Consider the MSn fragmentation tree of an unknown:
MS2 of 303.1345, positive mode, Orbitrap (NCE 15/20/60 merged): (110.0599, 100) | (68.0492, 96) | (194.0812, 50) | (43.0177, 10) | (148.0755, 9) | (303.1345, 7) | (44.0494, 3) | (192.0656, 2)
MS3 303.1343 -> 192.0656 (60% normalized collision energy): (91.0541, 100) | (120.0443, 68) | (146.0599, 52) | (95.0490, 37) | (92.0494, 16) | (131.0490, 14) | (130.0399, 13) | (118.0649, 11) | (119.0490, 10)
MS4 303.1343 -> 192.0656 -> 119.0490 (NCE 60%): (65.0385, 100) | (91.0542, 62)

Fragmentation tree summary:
C16H19N2O4+ -(C6H9NO)-> C10H10NO3+ -(C2H3NO2)-> C8H7O+
adduct: [M+H]+
formula: C16H18N2O4
smiles: c12ccccc1OCCN(Cc1c(C)noc1C)C2C(=O)O
